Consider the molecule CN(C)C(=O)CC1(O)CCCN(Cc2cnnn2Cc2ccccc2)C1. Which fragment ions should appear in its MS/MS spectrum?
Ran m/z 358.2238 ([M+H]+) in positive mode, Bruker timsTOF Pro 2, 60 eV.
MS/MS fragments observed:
91.055:100 96.081:56 112.076:50 136.076:49 143.074:38 72.046:24 108.082:23 115.055:22 138.092:17 152.108:16 94.066:15 80.051:12 116.063:11 181.135:11 110.097:10 122.097:10
CCS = 182.5
